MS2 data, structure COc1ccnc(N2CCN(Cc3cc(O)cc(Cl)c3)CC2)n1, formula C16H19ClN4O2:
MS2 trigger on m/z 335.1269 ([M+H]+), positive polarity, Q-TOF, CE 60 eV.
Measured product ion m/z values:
77.0394=467(C6H5+)  83.0615=127(C4H7N2+)  95.0613=116(C5H7N2+)  109.0403=323(C5H5N2O+)  113.0159=101(C6H6Cl+)  126.0668=217(C5H8N3O+)  141.0108=1000(C7H6ClO+)  152.0824=307(C7H10N3O+)
